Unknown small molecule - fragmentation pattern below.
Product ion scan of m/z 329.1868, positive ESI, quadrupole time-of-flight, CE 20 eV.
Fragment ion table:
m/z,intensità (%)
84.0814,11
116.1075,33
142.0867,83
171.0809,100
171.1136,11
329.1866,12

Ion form [M+H]+; neutral M computed as 329.1868 - 1.0073 = 328.1795.
Within 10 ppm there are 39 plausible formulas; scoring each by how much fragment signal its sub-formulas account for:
C10H26FN6O3P +2.2 ppm, 100%
C19H24N2O3 +2.5 ppm, 100%
C9H22F2N8O3 +3.7 ppm, 100%
C11H28N4O5S +4.5 ppm, 60%
C10H29N6O2PS -4.6 ppm, 100%
Tied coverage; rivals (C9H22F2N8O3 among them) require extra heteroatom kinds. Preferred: C19H24N2O3, +2.5 ppm, RDBE 9.
Can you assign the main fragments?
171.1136 C8H15N2O2+, loss of C11H10O
171.0809 C12H11O+, loss of C7H14N2O2
142.0867 C7H12NO2+, loss of C12H13NO
116.1075 C6H14NO+, loss of C13H11NO2
84.0814 C5H10N+, loss of C14H15NO3; tetrahydropyridinium (piperidine type)
Matched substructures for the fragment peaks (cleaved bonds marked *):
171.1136 *CNC(=O)N1CCCC(OC)C1
171.0809 *Cc1ccc2cc(OC)ccc2c1
142.0867 *C(=O)N1CCCC(OC)C1
116.1075 *N1CCCC(OC)C1
The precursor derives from 3-methoxy-N-[(6-methoxynaphthalen-2-yl)methyl]piperidine-1-carboxamide (C19H24N2O3), SMILES COc1ccc2cc(CNC(=O)N3CCCC(OC)C3)ccc2c1.
